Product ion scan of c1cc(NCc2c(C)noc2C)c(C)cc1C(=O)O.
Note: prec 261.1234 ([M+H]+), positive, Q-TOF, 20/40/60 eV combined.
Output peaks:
68.0500  24; 77.0390  16; 79.0545  11; 82.0656  30; 91.0549  4; 93.0577  6; 106.0657  19; 108.0804  8; 110.0606  100; 134.0606  47; 151.0636  4; 152.0711  37; 157.0882  3; 202.0880  3; 243.1130  9; 261.1246  39
